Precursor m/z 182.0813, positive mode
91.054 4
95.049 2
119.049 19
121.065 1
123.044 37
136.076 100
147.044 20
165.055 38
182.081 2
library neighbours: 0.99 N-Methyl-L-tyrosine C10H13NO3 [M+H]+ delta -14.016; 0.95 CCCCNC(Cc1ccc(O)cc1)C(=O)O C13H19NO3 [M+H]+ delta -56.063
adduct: [M+H]+
formula: C9H11NO3
class: Organic acids and derivatives > Carboxylic acids and derivatives > Amino acids, peptides, and analogues
name: L-tyrosine
smiles: NC(Cc1ccc(O)cc1)C(=O)O
instrument: Orbitrap ID-X
collision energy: 20% (normalized)
